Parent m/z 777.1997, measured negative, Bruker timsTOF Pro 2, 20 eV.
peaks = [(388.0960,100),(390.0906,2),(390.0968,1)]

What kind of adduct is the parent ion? [2M-H]-. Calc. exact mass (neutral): 389.1030. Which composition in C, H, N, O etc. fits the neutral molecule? C20H20ClNO5. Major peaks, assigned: 388.0960 C20H19ClNO5-.
